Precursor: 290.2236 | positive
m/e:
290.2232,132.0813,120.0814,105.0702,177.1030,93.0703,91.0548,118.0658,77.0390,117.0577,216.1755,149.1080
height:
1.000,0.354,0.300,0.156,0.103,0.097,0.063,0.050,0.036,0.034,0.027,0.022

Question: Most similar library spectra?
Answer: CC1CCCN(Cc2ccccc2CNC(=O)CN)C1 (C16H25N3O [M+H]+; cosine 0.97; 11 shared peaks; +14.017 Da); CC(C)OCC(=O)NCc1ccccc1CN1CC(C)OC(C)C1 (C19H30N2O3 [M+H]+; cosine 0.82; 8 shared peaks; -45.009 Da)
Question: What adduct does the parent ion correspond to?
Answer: [M+H]+
Question: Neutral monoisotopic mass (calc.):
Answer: 289.2154
Question: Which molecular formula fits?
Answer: C17H27N3O
Question: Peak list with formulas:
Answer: 177.1030 C10H13N2O+, 132.0813 C9H10N+, 120.0814 C8H10N+, 118.0658 C8H8N+, 105.0702 C8H9+, 93.0703 C7H9+, 91.0548 C7H7+, 77.0390 C6H5+
Question: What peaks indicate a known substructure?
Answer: 91.0548 = benzyl/tropylium; 77.0390 = phenyl
Question: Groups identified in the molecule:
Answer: amide; primary amine; tertiary amine; benzene ring; piperidine
Question: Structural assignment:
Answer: CC1CC(C)CN(Cc2ccccc2CNC(=O)CN)C1
Question: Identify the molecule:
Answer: 2-amino-N-({2-[(3,5-dimethylpiperidin-1-yl)methyl]phenyl}methyl)acetamide
Question: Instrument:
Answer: Bruker timsTOF Pro 2
Question: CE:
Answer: stepped 20/40/60 eV
Question: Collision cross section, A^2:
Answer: 170.1
